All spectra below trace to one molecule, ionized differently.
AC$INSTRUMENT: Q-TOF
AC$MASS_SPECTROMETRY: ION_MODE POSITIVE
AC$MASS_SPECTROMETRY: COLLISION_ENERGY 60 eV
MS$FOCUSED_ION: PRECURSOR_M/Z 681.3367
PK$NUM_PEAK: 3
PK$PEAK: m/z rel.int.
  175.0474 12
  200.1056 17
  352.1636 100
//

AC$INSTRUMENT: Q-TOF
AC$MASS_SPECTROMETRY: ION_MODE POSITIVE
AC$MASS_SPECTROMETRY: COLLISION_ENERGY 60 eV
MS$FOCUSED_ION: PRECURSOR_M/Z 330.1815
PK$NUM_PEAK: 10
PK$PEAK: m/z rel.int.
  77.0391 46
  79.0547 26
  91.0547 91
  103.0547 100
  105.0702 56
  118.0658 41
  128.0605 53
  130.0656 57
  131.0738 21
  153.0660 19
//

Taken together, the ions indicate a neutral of 329.1737 from 681.3367 as [2M+Na]+, 329.1742 from 330.1815 as [M+H]+.
Q: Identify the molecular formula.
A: C18H23N3O3
Q: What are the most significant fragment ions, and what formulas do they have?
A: from the [2M+Na]+ precursor, 352.1636 C18H23N3NaO3+, 200.1056 C11H15NNaO+, 175.0474 C7H8N2NaO2+
Q: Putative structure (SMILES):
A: CC1CN(C(=O)Nc2cc(C(C)C)on2)CC(c2ccccc2)O1
